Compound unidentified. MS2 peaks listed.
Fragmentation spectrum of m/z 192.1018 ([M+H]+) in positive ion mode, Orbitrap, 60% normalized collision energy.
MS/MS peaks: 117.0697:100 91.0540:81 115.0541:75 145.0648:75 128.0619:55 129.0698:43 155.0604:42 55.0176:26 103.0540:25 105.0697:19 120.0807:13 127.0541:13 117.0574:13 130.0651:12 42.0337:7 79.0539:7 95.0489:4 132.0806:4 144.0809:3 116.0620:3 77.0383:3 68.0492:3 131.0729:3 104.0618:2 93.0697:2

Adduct [M+H]+ -> M = 192.1018 - 1.0073 = 191.0945 Da
A 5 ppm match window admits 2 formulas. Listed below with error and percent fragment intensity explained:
C11H13NO2 -0.6 ppm, 91%
C6H14ClN5 +3.9 ppm, 2%
m/z 117.0697: C9H9+ (C11H13NO2); unassigned (C6H14ClN5).
Top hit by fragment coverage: C11H13NO2 [-0.6 ppm, RDBE 6]
Candidate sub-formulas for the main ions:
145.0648 C10H9O+, loss of CH5NO
129.0698 C10H9+, loss of CH5NO2
128.0619 C10H8+, loss of CH6NO2
117.0697 C9H9+, loss of C2H5NO2
115.0541 C9H7+, loss of C2H7NO2
91.0540 C7H7+, loss of C4H7NO2; benzyl/tropylium
55.0176 C3H3O+, loss of C8H11NO
Bond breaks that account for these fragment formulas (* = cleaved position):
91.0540 *C(*)c1ccccc1
Formula C11H13NO2 - structure O=C(O)C1CNCC1c1ccccc1.
